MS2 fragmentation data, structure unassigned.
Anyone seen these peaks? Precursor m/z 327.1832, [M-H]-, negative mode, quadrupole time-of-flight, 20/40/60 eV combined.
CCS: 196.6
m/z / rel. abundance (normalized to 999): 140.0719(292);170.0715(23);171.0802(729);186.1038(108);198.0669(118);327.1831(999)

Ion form [M-H]-; neutral M computed as 327.1832 + 1.0073 = 328.1905.
We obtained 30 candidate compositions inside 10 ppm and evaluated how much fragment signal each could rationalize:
C11H24N10S -0.4 ppm, 89%
C18H24N4O2 +1.7 ppm, 100%
C13H24F4N4O +5.6 ppm, 80%
C11H21FN10O +6.4 ppm, 89%
Record: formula C18H24N4O2; mass accuracy +1.7 ppm; RDBE 9; chosen by fragment support.
Fragments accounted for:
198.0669 C11H8N3O-, loss of C7H15NO
186.1038 C11H12N3-, loss of C7H11NO2
140.0719 C7H10NO2-, loss of C11H13N3
Explained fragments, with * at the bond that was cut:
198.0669 *C(=O)Nc1ccc2c(c1)nc(C1CC1)n2*
186.1038 *Nc1ccc2c(c1)nc(C1CC1)n2C
140.0719 *C(=O)CNC(=O)C(C)(C)C
So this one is N-{[(2-cyclopropyl-1-methyl-1H-1,3-benzodiazol-5-yl)carbamoyl]methyl}-2,2-dimethylpropanamide, C18H24N4O2, with SMILES Cn1c(C2CC2)nc2cc(NC(=O)CNC(=O)C(C)(C)C)ccc21.
